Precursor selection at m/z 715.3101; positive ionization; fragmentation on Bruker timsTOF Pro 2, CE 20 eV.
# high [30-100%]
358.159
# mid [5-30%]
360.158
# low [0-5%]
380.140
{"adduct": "[2M+H]+", "formula": "C19H23N3O2S"}
